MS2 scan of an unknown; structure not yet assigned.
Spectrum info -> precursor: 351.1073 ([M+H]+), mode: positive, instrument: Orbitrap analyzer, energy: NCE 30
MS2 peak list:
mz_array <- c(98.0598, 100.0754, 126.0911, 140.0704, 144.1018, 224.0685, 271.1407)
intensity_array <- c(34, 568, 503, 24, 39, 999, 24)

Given [M+H]+, one obtains M = 351.1073 - 1.0073 = 350.1000 Da.
Accurate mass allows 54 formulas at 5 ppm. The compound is C11H19N4O7P (+2.5 ppm, 5 rings plus double bonds).
Given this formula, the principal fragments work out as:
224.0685 C7H15NO5P+, loss of C4H5N3O2
144.1018 C7H14NO2+, loss of C4H6N3O5P
126.0911 C7H12NO+, loss of C4H8N3O6P
100.0754 C5H10NO+, loss of C6H10N3O6P; methylene-morpholinium
98.0598 C5H8NO+, loss of C6H12N3O6P
Substructures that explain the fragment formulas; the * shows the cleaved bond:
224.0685 *CC(CN1CCOCC1)OP(=O)(O)O
144.1018 *CC(CN1CCOCC1)O*
126.0911 *CC(*)CN1CCOCC1
100.0754 *CN1CCOCC1
Result: Dextrorotation nimorazole phosphate ester | C11H19N4O7P | Cc1ncc([N+](=O)[O-])n1CC(CN1CCOCC1)OP(=O)(O)O
